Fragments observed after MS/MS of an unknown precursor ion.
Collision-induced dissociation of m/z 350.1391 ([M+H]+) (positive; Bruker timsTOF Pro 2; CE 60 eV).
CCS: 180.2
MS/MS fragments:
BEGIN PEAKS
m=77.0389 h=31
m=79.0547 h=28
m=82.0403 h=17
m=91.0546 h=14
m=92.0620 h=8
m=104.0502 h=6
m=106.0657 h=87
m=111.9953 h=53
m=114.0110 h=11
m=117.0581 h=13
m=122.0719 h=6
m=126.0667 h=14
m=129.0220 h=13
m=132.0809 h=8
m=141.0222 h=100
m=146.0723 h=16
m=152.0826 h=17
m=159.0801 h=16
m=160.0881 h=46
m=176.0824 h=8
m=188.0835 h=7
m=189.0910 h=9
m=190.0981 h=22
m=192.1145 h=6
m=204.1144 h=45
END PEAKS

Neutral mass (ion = [M+H]+): 350.1391 - 1.0073 = 349.1318 Da.
Accurate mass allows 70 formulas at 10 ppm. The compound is C16H20ClN5O2 (+3.6 ppm, 9 rings plus double bonds).
So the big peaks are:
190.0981 C10H12N3O+, loss of C6H9ClN2O
141.0222 C6H6ClN2+, loss of C10H15N3O2
111.9953 C5H3ClN+, loss of C11H18N4O2
79.0547 C6H7+, loss of C10H14ClN5O2
77.0389 C6H5+, loss of C10H16ClN5O2
Bond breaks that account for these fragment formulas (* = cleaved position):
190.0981 *C1CC(c2nnc3n2CCOC3)CC1*
141.0222 *CNc1ccc(Cl)cn1
111.9953 *c1ccc(Cl)cn1
The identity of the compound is OC1CC(c2nnc3n2CCOC3)CC1CNc1ccc(Cl)cn1, formula C16H20ClN5O2.
